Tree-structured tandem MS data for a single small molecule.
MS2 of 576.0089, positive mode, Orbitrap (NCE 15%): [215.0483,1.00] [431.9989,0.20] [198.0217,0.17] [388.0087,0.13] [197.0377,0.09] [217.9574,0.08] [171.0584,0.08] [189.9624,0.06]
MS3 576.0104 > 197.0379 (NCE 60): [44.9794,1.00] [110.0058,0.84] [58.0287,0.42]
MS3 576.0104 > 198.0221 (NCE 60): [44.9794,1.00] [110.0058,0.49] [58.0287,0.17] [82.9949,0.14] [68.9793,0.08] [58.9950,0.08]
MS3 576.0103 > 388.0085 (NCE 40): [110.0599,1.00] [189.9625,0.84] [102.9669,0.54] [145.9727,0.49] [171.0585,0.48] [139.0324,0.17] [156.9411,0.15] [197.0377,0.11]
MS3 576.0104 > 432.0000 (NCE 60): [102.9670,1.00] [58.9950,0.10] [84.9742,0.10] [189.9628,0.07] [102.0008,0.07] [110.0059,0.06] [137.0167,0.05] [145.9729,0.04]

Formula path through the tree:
C17H18N7O8S4+ -(C9H9N5O6S3)-> C8H9N2O2S+
C17H18N7O8S4+ -(C9H10N6O5S3)-> C8H8NO3S+
Q: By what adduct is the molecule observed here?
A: [M+H]+
Q: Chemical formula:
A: C17H17N7O8S4
Q: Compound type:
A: Beta lactams
Q: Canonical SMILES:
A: COC1(NC(=O)C2SC(=C(C(N)=O)C(=O)O)S2)C(=O)N2C(C(=O)O)=C(CSc3nnnn3C)CSC21
Q: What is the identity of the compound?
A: cefotetan
